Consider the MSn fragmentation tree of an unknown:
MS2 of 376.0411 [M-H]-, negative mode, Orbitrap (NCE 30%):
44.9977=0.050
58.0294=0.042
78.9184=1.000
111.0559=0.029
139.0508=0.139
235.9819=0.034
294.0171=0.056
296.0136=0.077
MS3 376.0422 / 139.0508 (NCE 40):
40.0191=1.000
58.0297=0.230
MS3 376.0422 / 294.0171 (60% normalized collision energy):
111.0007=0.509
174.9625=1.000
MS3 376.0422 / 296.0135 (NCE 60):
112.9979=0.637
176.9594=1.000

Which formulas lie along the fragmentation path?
C15H15BrN5O2-, minus C9H8BrN3 gives C6H7N2O2-
FORMULA: C15H16BrN5O2
SMILES: CN1CCC(NC(=O)Nc2cnn(-c3ccccc3Br)c2)C1=O
